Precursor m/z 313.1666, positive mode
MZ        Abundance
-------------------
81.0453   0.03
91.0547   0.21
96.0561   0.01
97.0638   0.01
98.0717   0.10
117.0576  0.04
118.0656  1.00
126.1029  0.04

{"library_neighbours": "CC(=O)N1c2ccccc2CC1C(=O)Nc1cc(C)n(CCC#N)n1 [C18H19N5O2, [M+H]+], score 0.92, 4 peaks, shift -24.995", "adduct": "[M+H]+", "formula": "C17H20N4O2", "precursor_ion": "C17H21N4O2+", "smiles": "CCn1ncc(C)c1NC(=O)C1Cc2ccccc2N1C(C)=O", "instrument": "Bruker timsTOF Pro 2", "collision_energy": "60 eV", "ccs": "175.3"}
